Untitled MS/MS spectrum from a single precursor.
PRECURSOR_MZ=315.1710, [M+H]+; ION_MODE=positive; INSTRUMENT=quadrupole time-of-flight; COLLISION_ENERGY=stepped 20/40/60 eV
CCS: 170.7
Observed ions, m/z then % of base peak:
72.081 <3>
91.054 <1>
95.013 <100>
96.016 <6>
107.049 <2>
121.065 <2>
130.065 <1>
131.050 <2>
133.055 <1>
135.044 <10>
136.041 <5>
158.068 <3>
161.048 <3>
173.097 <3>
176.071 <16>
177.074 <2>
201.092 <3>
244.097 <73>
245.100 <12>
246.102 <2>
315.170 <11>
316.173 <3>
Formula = C18H22N2O3
Smiles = O(C)c1ccccc1C(CNC(=O)c1ccco1)N1CCCC1
Name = N-[2-(2-methoxyphenyl)-2-(pyrrolidin-1-yl)ethyl]furan-2-carboxamide
